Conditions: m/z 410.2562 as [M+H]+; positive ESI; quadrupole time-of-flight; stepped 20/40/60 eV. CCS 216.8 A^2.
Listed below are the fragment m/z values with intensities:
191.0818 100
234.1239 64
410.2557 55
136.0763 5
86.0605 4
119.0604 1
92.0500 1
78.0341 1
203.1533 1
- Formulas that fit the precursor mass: C23H31N5O2 (+2.8 ppm), C18H32ClN9 (+4.9 ppm), C20H35N5O2S (-5.4 ppm), C20H41ClNO3P (-5.7 ppm); 41 CHNOPSFCl formulas within 10 ppm
- MolecularFormula: C23H31N5O2
- Connectivity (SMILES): Cc1cccc(N2CCN(CCNC(=O)c3ccc(N4CCOCC4)nc3)CC2)c1
